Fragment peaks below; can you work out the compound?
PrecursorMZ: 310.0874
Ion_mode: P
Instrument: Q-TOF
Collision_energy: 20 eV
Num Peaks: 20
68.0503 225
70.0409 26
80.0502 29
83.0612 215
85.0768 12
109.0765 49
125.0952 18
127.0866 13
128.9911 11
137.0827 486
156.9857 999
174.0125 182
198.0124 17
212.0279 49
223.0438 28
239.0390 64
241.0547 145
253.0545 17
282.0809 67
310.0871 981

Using [M+H]+, the arithmetic 310.0874 - 1.0073 gives 309.0801 Da for M.
Formula: C13H13ClFN5O, +2.8 ppm, RDBE 9 (one of 54 candidates at 10 ppm).
Fragment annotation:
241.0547 C11H11ClFN2O+, loss of C2H3N3
239.0390 C11H9ClFN2O+, loss of C2H5N3
212.0279 C10H8ClFNO+, loss of C3H6N4
174.0125 C7H6ClFNO+, loss of C6H8N4
156.9857 C7H3ClFO+, loss of C6H11N5
137.0827 C6H9N4+, loss of C7H5ClFNO
83.0612 C4H7N2+, loss of C9H7ClFN3O
68.0503 C4H6N+, loss of C9H8ClFN4O
Pieces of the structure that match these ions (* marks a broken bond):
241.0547 *C1CNCC1NC(=O)c1ccc(F)cc1Cl
239.0390 *C1CNCC1NC(=O)c1ccc(F)cc1Cl
174.0125 *NC(=O)c1ccc(F)cc1Cl
156.9857 *C(=O)c1ccc(F)cc1Cl
Best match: 2-chloro-4-fluoro-N-[(3R,4S)-4-(1H-1,2,3-triazol-1-yl)pyrrolidin-3-yl]benzamide (C13H13ClFN5O), SMILES O=C(NC1CNCC1n1ccnn1)c1ccc(F)cc1Cl
